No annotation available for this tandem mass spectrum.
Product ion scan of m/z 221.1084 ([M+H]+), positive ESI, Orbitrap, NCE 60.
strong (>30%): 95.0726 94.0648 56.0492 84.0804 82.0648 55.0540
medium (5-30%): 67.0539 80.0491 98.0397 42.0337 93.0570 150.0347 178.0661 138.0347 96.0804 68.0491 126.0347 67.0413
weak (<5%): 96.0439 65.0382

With [M+H]+ as the ion type, we get M = 221.1084 - 1.0073 = 220.1011.
For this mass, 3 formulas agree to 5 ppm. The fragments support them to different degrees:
C12H13FN2O -0.3 ppm, 100%
C14H17Cl -3.4 ppm, 12%
C15H12N2 +4.9 ppm, 90%
On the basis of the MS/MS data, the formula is C12H13FN2O (-0.3 ppm; 7 rings and double bonds).
Assign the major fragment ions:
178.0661 C10H9FNO+, loss of C2H5N
150.0347 C8H5FNO+, loss of C4H9N
138.0347 C7H5FNO+, loss of C5H9N
84.0804 C5H10N+, loss of C7H4FNO; tetrahydropyridinium (piperidine type)
82.0648 C5H8N+, loss of C7H6FNO
67.0539 C5H7+, loss of C7H7FN2O
56.0492 C3H6N+, loss of C9H8FNO
55.0540 C4H7+, loss of C8H7FN2O
42.0337 C2H4N+, loss of C10H10FNO
Here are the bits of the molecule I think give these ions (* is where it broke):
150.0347 *C(*)c1noc2cc(F)ccc12
138.0347 *c1noc2cc(F)ccc12
84.0804 *C1CCNCC1
82.0648 *C1CCNCC1
In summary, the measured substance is o1nc(C2CCNCC2)c2ccc(F)cc12, of composition C12H13FN2O.
